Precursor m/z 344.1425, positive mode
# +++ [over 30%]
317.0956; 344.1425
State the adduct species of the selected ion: [M+H]+. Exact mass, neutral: 343.1354. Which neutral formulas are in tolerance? C18H21N3O2S (-0.7 ppm), C16H15F2N7 (-1.4 ppm), C20H22ClNO2 (+3.8 ppm); 27 CHNOPSFCl formulas within 5 ppm. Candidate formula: C18H21N3O2S. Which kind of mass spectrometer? Orbitrap ID-X. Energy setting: NCE 20%.
